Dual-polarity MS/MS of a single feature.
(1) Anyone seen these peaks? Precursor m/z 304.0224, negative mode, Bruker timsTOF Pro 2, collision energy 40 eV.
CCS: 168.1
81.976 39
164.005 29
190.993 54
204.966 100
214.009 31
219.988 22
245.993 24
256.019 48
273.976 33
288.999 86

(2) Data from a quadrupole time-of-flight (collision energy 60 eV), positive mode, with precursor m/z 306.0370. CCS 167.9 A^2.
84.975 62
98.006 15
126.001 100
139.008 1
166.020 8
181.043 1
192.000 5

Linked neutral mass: 305.0297 from 304.0224 as [M-H]-, 305.0297 from 306.0370 as [M+H]+
formula: C13H11N3O2S2
fragments: from the [M+H]+ precursor, 192.000 C8H4N2O2S+, 166.020 C7H6N2OS+, 126.001 C5H4NOS+, 98.006 C4H4NS+
smiles: COc1cccc2sc(NC(=O)c3csnc3C)nc12
